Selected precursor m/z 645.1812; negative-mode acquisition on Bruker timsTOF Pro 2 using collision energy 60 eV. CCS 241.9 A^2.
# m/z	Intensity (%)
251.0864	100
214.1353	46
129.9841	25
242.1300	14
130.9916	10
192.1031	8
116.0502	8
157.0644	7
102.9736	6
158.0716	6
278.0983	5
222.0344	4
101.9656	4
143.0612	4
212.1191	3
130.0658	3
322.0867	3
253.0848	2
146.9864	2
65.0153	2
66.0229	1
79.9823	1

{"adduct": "[2M-H]-", "formula": "C14H17N3O4S", "name": "2-(N-butyl-1H-pyrazole-4-sulfonamido)benzoic acid", "smiles": "CCCCN(c1ccccc1C(=O)O)S(=O)(=O)c1cn[nH]c1"}
